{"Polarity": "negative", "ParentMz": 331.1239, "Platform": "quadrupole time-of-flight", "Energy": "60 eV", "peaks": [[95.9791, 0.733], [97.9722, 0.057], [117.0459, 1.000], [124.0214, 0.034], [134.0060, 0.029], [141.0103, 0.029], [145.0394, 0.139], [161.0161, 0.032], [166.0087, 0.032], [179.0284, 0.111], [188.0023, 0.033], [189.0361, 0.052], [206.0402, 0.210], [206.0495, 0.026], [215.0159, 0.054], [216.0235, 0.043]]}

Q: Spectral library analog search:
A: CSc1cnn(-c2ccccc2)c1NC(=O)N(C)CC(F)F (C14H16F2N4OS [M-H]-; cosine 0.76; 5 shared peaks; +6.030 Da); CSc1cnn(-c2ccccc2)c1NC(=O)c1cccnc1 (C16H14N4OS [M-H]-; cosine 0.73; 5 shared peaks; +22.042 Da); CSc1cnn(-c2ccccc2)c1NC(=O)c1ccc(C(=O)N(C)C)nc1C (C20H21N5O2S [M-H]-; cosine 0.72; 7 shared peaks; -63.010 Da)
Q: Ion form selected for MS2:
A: [M-H]-
Q: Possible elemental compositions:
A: C24H16N2 (-0.5 ppm), C16H20N4O2S (+1.4 ppm), C13H26F2O3S2 (+6.1 ppm); 63 CHNOPSFCl formulas within 10 ppm
Q: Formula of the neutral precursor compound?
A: C16H20N4O2S
Q: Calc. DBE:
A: 9
Q: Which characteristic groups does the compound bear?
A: alcohol; urea; thioether; benzene ring; piperidine; pyrazole
Q: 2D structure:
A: CSc1cnn(-c2ccccc2)c1NC(=O)N1CCC(O)CC1
